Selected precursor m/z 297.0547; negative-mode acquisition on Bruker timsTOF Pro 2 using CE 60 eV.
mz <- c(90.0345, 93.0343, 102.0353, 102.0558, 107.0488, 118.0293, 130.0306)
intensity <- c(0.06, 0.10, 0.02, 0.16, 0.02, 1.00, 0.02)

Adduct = [M-H]-
Formula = C12H14N2O5S
Smiles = CN(CCC(=O)O)S(=O)(=O)Cc1noc2ccccc12
